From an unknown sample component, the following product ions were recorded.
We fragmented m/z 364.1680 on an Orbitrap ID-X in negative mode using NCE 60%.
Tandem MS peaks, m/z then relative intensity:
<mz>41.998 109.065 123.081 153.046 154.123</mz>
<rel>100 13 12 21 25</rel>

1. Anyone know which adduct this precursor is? [M-H]-
2. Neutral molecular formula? C18H24FN3O4
3. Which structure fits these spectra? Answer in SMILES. N(C(=O)N1CCOCC1C1CCCCC1O)c1ccc(F)c(C(N)=O)c1
